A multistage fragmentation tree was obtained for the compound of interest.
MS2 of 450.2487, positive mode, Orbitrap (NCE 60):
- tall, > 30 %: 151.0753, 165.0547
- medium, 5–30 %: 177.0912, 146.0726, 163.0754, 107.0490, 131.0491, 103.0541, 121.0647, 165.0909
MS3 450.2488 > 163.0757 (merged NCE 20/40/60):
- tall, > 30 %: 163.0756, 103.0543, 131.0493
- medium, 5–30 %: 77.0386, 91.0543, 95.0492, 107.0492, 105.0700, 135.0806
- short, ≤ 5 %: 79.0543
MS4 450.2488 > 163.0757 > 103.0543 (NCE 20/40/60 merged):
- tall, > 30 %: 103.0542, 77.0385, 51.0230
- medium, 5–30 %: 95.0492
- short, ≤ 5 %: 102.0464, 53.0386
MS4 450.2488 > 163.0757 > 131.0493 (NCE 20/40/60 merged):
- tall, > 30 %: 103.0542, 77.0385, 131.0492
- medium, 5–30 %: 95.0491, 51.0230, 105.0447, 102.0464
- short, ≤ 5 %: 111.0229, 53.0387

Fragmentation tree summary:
C24H36NO7+ -(C14H25NO5)-> C10H11O2+ -(C2H4O2)-> C8H7+
C24H36NO7+ -(C14H25NO5)-> C10H11O2+ -(CH4O)-> C9H7O+
1. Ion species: [M+NH4]+
2. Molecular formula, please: C24H32O7
3. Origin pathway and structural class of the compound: Shikimates and Phenylpropanoids > Lignans
4. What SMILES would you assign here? COCC(Cc1ccc(OC)c(OC)c1)C(COC)Cc1cc(OC)c2c(c1)OCO2
5. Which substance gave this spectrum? Niranthin
6. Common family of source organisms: Phyllanthaceae
